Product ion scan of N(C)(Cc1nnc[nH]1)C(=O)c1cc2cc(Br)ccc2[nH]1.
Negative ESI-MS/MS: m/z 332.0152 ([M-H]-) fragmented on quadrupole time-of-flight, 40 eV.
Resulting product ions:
|m/z|intensidade|atribuição|
|-----|-----|-----|
|78.9194|30|Br-|
|193.9614|100|C8H5BrN-|
|250.9829|50|C10H8BrN2O-|
CCS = 165.7
